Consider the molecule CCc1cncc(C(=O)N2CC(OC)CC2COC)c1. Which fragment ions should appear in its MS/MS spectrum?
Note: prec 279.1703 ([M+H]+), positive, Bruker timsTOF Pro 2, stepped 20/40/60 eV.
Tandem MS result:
LARGE: 106.066 [C7H8N+] / 134.061 [C8H8NO+] / 247.145 [C14H19N2O2+] / 279.171 [C15H23N2O3+]. MEDIUM: 77.040 [C6H5+] / 79.055 [C6H7+] / 93.058 [C6H7N+] / 136.076 [C8H10NO+].
